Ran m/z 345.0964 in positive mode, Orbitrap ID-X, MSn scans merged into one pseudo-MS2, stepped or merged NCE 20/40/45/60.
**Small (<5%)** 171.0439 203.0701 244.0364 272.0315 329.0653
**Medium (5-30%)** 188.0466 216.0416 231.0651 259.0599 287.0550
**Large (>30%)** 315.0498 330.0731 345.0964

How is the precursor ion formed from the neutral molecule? [M+H]+. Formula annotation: C18H16O7. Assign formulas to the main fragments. 330.0731 C17H14O7+; 329.0653 C17H13O7+; 315.0498 C16H11O7+; 287.0550 C15H11O6+; 188.0466 C11H8O3+. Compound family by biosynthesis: Shikimates and Phenylpropanoids / Flavonoids / Flavonols. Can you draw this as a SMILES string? COc1cc(O)c2c(=O)c(OC)c(-c3ccc(OC)c(O)c3)oc2c1. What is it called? Ayanin. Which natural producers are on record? Melicope semecarpifolia, Kaempferia parviflora, Heliotropium chenopodiaceum, Distemonanthus benthamianus and others.
